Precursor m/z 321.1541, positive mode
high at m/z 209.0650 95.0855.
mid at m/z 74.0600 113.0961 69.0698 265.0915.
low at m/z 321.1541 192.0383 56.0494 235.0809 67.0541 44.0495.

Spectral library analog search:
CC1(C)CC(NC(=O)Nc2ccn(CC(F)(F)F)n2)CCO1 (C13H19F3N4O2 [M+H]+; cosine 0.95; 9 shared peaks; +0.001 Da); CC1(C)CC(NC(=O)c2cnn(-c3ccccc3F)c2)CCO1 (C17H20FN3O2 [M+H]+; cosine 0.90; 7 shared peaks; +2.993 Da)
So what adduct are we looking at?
[M+H]+
Neutral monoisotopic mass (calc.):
320.1460
Formula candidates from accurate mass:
C13H19F3N4O2 (+2.5 ppm), C11H16N10O2 (+3.3 ppm), C18H22ClFN2 (+4.0 ppm); 17 CHNOPSFCl formulas within 5 ppm
Top-ranked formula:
C13H19F3N4O2
Which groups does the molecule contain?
urea; pyrazole; trifluoromethyl
Structure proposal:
N(C(=O)Nc1cnn(CC(F)(F)F)c1)C1CCOC(C)(C)C1
MS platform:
Orbitrap ID-X
Which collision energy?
NCE 20
